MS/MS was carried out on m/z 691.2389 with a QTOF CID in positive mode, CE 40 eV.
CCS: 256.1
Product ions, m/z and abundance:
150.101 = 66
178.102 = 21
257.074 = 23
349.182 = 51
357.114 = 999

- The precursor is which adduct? [2M+Na]+
- Uncharged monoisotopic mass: 334.1241
- Composition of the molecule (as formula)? C16H16F2N4O2
- Top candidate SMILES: Cc1nnc(C23CCC2CCN3C(=O)c2ccc(C(F)F)nc2)o1
